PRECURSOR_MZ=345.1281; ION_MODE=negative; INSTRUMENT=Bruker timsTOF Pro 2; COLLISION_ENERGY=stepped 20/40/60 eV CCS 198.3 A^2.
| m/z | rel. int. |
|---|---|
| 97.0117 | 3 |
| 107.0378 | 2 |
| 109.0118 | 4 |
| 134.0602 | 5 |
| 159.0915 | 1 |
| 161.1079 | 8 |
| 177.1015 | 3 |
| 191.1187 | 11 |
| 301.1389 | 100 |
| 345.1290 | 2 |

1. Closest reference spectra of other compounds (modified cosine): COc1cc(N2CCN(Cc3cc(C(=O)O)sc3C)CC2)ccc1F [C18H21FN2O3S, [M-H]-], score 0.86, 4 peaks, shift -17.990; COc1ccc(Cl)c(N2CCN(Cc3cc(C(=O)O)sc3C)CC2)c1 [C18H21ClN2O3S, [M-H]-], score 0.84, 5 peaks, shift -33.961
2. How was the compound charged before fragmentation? [M-H]-
3. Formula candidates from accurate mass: C18H22N2O3S (+0.8 ppm), C14H28ClFO4S (-7.8 ppm), C14H18N8OS (+8.5 ppm); 76 CHNOPSFCl formulas within 10 ppm
4. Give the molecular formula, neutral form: C18H22N2O3S
5. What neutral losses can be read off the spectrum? CO2 (carbon dioxide) to 301.1389
6. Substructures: carboxylic acid, methoxy, tertiary amine, aniline nitrogen, benzene ring, piperazine, thiophene
7. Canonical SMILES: COc1ccccc1N1CCN(Cc2cc(C(=O)O)sc2C)CC1
